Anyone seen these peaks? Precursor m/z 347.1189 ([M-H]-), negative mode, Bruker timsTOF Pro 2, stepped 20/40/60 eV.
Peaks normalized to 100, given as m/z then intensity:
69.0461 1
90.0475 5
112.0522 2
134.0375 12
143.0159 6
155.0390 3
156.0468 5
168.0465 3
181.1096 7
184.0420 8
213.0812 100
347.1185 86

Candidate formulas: C11H23F2N2O6P (0.0 ppm), C16H20N4O3S (+1.6 ppm), C13H27ClFO5P (-2.0 ppm), C23H21ClO (-5.5 ppm), C14H25ClF3O2P (+8.3 ppm); 87 CHNOPSFCl formulas within 10 ppm
Proposed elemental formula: C16H20N4O3S
Degree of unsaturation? 9
Candidate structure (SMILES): CCn1c(SCc2cccc(C(=O)O)c2)nnc1N1CCOCC1
